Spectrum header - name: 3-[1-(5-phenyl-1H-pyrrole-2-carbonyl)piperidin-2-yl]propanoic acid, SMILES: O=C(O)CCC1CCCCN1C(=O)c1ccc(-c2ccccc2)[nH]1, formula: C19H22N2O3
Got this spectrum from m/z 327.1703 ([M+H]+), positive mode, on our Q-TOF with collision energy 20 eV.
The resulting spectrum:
mz: 140.107,158.118,170.061,327.170
RA: 0.15,1.00,0.46,0.13
Ion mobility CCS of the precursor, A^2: 180.8
